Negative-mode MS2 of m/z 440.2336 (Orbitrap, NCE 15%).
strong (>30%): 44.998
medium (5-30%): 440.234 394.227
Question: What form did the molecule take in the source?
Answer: [M+HCOO]-
Question: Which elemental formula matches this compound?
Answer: C19H33N5O2S
Question: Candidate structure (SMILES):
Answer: CC(C)(C)c1nnc(CNC(=O)NCC2(N3CCOCC3)CCCCC2)s1
